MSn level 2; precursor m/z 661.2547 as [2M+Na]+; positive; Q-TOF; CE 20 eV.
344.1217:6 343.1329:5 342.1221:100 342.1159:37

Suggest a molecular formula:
C19H17N3O2
